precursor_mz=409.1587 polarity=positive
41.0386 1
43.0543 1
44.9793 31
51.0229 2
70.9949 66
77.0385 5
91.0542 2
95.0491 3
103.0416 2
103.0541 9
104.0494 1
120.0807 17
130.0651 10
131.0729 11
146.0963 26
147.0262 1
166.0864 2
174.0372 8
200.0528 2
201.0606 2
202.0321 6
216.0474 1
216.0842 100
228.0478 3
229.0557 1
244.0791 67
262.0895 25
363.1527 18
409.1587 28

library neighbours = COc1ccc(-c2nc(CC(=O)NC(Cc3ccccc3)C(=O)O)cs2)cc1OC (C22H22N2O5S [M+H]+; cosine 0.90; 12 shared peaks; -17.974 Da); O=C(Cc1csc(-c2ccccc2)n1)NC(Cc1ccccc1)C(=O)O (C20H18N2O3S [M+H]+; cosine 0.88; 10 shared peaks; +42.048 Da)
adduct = [M+H]+
candidate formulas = C23H24N2O3S (+1.6 ppm), C20H31ClF2S2 (-2.3 ppm), C20H22F6O2 (-2.4 ppm); 82 CHNOPSFCl formulas within 5 ppm
formula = C23H24N2O3S
diagnostic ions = 120.0807 = phenylalanine immonium, 77.0385 = phenyl
rdbe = 13
smiles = CC(C)c1ccc(-c2nc(CC(=O)NC(Cc3ccccc3)C(=O)O)cs2)cc1
instrument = Orbitrap ID-X, MSn scans merged into one pseudo-MS2
collision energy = NCE 20/30/40/60 merged
